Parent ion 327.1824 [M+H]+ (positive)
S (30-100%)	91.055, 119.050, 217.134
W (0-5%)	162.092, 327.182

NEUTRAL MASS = 326.1743
CANDIDATE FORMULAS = C18H22N4O2 (+2.6 ppm), C17H27ClN2O2 (-3.0 ppm), C11H19FN10O (+7.3 ppm); 33 CHNOPSFCl formulas within 10 ppm
FORMULA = C18H22N4O2
GROUPS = amide, tertiary amine, benzene ring, piperazine
SMILES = Cc1ccc(C(=O)N2CCN(Cc3nc(C4CC4)no3)CC2)cc1
NAME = 1-[(3-cyclopropyl-1,2,4-oxadiazol-5-yl)methyl]-4-(4-methylbenzoyl)piperazine
INSTRUMENT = Bruker timsTOF Pro 2
COLLISION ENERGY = 20/40/60 eV combined
CCS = 186.4
